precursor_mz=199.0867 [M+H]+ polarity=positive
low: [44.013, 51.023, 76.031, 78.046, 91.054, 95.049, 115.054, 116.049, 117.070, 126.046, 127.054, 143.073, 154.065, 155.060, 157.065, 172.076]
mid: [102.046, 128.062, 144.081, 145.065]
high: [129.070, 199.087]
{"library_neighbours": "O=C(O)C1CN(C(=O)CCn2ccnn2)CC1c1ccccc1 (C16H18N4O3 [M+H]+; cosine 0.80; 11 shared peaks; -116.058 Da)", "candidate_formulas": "C12H10N2O (+0.6 ppm), C4H12ClFN6 (-0.9 ppm)", "formula": "C12H10N2O", "groups": "benzene ring", "smiles": "Cc1cc2nc(N)oc2c2ccccc12", "instrument": "Orbitrap ID-X, MSn scans merged into one pseudo-MS2", "collision_energy": "stepped or merged NCE 20/40/60"}
